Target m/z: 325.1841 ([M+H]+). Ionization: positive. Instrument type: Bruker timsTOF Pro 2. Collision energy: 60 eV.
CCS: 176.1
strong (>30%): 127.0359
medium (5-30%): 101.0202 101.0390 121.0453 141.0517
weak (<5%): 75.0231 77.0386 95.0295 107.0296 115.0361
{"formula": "C16H22F2N4O", "groups": "secondary amine; aniline nitrogen; benzene ring; aryl fluoride", "smiles": "CN(C)c1noc(CNC(c2ccc(F)cc2F)C(C)(C)C)n1", "name": "5-({[1-(2,4-difluorophenyl)-2,2-dimethylpropyl]amino}methyl)-N,N-dimethyl-1,2,4-oxadiazol-3-amine"}
